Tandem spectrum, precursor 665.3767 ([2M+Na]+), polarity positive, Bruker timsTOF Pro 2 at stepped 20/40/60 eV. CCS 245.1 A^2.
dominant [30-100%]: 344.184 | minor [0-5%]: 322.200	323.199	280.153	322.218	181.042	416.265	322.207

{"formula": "C18H27NO4", "rdbe": "6", "groups": "amide; benzene ring", "smiles": "CC(CCc1ccc(OC(C)C)cc1)NC(=O)C1COCCO1"}
